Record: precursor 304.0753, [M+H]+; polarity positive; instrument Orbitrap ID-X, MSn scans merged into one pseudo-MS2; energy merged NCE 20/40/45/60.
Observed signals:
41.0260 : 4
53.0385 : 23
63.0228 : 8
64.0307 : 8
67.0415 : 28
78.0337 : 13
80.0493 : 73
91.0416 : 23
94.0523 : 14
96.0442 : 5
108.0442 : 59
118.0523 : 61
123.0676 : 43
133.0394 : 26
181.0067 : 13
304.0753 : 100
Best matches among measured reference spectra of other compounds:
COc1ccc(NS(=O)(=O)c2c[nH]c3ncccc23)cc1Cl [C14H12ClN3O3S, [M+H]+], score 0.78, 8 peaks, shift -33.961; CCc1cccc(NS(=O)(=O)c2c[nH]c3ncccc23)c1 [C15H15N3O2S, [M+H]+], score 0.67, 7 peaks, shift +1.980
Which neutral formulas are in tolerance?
C14H13N3O3S (+0.9 ppm), C10H16ClF2NO5 (-1.6 ppm), C14H11ClFN5 (-2.2 ppm), C15H6FN7 (+3.8 ppm), C12H18NO4PS (-4.6 ppm); 28 CHNOPSFCl formulas within 5 ppm
Which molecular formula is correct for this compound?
C14H13N3O3S
Determine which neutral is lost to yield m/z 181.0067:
C7H9NO
Groups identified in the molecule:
methoxy; aniline nitrogen; sulfonamide; benzene ring; pyridine
What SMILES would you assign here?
COc1ccccc1NS(=O)(=O)c1c[nH]c2ncccc12
